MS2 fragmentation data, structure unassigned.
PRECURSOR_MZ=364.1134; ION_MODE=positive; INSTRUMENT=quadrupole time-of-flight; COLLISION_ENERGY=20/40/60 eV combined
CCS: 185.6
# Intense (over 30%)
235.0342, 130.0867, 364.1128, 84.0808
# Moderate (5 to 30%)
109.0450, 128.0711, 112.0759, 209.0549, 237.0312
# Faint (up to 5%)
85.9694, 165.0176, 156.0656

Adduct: [M+H]+
Formula: C17H18FN3O3S
Groups: carboxylic acid; urea; benzene ring; piperidine; thiazole; aryl fluoride
Smiles: O=C(O)C1CCCN(C(=O)Nc2ncc(Cc3ccc(F)cc3)s2)C1
Name: (3R)-1-({5-[(4-fluorophenyl)methyl]-1,3-thiazol-2-yl}carbamoyl)piperidine-3-carboxylic acid
